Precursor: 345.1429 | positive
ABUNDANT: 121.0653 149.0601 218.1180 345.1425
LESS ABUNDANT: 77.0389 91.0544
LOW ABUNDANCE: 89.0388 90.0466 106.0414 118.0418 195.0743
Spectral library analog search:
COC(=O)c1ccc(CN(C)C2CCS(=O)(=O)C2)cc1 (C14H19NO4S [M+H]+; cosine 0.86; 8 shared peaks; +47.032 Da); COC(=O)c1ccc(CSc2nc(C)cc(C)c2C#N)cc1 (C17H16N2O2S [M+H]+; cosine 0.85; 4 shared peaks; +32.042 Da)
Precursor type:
[M+H]+
Give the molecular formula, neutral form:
C16H19F3N2O3
Give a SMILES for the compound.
COC(=O)c1ccc(CN2CCCC2C(=O)NCC(F)(F)F)cc1
Q: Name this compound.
methyl 4-({2-[(2,2,2-trifluoroethyl)carbamoyl]pyrrolidin-1-yl}methyl)benzoate
Instrument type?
Bruker timsTOF Pro 2
CE:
stepped 20/40/60 eV
CCS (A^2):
178.6
